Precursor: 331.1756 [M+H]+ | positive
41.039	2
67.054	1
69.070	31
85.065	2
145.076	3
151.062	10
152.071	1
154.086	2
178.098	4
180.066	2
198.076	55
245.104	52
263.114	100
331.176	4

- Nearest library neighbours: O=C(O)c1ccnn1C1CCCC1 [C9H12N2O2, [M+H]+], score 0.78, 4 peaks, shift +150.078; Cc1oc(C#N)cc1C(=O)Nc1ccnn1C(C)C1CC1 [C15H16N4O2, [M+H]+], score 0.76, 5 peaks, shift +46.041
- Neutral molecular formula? C17H22N4O3
- Assigned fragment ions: 263.114 C12H15N4O3+, 245.104 C12H13N4O2+, 69.070 C5H9+
- Resolved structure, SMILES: CC(C1CC1)n1nccc1NC(=O)c1coc(C2CCOCC2)n1
- Instrument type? Orbitrap ID-X
- Which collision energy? 30% (normalized)
